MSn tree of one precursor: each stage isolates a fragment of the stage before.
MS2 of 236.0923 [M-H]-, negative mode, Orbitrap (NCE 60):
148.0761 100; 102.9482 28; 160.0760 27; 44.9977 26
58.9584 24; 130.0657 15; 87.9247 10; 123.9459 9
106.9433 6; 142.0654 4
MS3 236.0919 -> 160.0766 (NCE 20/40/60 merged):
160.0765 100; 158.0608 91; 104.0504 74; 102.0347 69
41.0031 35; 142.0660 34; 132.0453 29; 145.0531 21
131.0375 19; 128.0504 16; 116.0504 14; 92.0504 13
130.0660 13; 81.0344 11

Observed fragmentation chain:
C12H14NO4- -(C2H4O3)-> C10H10NO-
Which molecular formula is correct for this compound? C12H15NO4. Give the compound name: 6-(4-Methoxyoxan-4-yl)pyridine-3-carboxylic acid. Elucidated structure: COC1(c2ccc(C(=O)O)cn2)CCOCC1.
